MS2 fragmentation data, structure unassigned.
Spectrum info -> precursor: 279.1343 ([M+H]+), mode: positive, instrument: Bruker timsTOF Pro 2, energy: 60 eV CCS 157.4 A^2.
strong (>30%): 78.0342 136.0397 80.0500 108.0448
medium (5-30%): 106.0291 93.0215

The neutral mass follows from [M+H]+ as 279.1343 - 1.0073 = 278.1270 Da.
Neutral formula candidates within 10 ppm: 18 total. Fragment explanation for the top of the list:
C14H18N2O4 +1.3 ppm, 100%
C15H14N6 -3.5 ppm, 75%
C8H19N6O3P +5.0 ppm, 69%
C12H15FN6O -7.6 ppm, 100%
Coverage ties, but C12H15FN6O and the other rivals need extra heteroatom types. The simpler C14H18N2O4 is right (+1.3 ppm; RDBE 7).
Fragment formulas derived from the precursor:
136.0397 C7H6NO2+, loss of C7H13NO2
108.0448 C6H6NO+, loss of C8H13NO3
106.0291 C6H4NO+, loss of C8H15NO3
80.0500 C5H6N+, loss of C9H13NO4
78.0342 C5H4N+, loss of C9H15NO4
Bond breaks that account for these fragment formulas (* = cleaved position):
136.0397 *C(=O)c1cccnc1OC
108.0448 *c1cccnc1OC
106.0291 *c1cccnc1OC
80.0500 *c1cccnc1*
In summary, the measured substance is COc1ncccc1C(=O)NC1(C(=O)O)CCCCC1, of composition C14H18N2O4.
